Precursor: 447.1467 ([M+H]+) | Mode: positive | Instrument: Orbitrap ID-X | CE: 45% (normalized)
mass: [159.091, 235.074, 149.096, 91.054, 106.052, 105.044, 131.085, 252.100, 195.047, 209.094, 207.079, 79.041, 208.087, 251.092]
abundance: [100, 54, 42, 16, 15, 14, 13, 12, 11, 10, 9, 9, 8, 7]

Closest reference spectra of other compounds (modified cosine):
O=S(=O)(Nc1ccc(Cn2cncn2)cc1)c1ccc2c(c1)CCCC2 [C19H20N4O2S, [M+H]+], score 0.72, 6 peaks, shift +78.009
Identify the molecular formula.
C24H22N4O3S
What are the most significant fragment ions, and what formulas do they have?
208.087 C13H10N3+; 195.047 C10H11O2S+; 131.085 C10H11+; 91.054 C7H7+; 79.041 C5H5N+
Suggested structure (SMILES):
O=S(=O)(Nc1ccccc1Cc1nc(-c2cccnc2)no1)c1ccc2c(c1)CCCC2
